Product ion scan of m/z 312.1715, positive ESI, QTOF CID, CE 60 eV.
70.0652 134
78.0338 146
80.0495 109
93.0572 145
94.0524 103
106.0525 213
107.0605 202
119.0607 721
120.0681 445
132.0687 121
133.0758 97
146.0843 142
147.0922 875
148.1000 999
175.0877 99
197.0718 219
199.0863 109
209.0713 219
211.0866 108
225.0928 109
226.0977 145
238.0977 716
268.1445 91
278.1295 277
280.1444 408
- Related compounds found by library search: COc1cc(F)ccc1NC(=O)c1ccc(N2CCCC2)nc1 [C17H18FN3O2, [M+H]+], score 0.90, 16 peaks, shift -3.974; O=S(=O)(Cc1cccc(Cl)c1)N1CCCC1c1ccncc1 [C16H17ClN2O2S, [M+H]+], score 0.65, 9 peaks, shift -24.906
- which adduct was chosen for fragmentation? [M+H]+
- Formulas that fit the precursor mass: C18H21N3O2 (+2.7 ppm), C12H23F2N3O4 (-4.6 ppm), C10H26ClN7S (-5.4 ppm), C15H25N3O2S (-8.1 ppm); 25 CHNOPSFCl formulas within 10 ppm
- Determine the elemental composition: C18H21N3O2
- What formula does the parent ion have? C18H22N3O2+
- Which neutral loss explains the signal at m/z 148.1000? C9H10NO2
- IHD? 10
- Groups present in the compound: amide, methoxy, benzene ring, pyridine, pyrrolidine
- Canonical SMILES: COc1cccc(C)c1NC(=O)c1ccc(N2CCCC2)nc1
- Assigned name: N-(2-methoxy-6-methylphenyl)-6-(pyrrolidin-1-yl)pyridine-3-carboxamide
